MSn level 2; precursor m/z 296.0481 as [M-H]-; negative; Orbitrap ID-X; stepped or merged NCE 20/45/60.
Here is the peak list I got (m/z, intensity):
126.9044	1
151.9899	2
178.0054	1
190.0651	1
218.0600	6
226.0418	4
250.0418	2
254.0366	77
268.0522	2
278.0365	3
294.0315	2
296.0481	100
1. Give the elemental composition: C17H12ClNO2
2. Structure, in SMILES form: CC(=O)c1c(-c2ccccc2)c2cc(Cl)ccc2[nH]c1=O
